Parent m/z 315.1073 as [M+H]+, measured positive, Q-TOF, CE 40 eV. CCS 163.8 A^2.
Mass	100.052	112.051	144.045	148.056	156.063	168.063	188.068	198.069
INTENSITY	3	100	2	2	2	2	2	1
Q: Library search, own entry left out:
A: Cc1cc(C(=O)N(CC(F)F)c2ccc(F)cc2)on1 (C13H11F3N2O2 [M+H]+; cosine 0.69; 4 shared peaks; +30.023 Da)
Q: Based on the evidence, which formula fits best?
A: C13H13F3N4O2
Q: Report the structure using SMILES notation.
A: Cc1cccc(C(F)(F)F)c1NC(=O)Cn1ncn(C)c1=O
Q: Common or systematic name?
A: 2-(4-methyl-5-oxo-4,5-dihydro-1H-1,2,4-triazol-1-yl)-N-[2-methyl-6-(trifluoromethyl)phenyl]acetamide
